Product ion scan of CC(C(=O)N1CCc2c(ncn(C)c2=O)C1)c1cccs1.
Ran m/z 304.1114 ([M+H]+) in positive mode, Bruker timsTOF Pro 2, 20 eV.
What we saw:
#mass/charge	norm. int.
304.112	100
192.077	72
166.098	41
111.026	22
149.071	6
247.099	4
164.082	3
Collision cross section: 168.7
